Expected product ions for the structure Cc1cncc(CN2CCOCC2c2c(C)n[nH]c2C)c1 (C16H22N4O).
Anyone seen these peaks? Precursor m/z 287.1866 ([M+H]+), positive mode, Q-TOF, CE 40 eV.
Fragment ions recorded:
93.0583 : 12
94.0648 : 6
97.0767 : 4
106.0661 : 8
107.0737 : 15
108.0816 : 100
109.0775 : 44
180.1139 : 15
